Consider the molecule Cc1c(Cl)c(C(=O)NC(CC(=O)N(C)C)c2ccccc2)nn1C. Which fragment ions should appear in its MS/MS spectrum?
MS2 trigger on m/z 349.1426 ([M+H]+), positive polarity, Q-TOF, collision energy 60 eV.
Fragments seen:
# mass/charge	RelativeIntensity [%]	annotation
72.044	8	C3H6NO+
77.039	3	C6H5+
87.995	3
103.054	21	C8H7+
131.050	7	C9H7O+
157.017	100	C6H6ClN2O+
CCS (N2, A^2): 186.5
